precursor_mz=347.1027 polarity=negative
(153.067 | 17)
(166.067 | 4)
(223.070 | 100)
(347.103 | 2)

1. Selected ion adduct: [M-H]-
2. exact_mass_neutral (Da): 348.1097
3. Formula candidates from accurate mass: C15H16F4N2O3 (+0.8 ppm), C13H27ClFO3PS (+2.5 ppm), C14H21ClN2O6 (+3.3 ppm), C12H20F4N2O3S (-8.9 ppm); 96 CHNOPSFCl formulas within 10 ppm
4. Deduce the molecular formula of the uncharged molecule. C15H16F4N2O3
5. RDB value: 7
6. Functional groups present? amide, benzene ring, trifluoromethyl, aryl fluoride
7. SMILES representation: CC(C)(NC(=O)C(F)(F)F)C(=O)N1CCOc2cccc(F)c2C1
8. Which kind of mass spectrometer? Bruker timsTOF Pro 2
9. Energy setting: 20 eV
10. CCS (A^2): 167.6
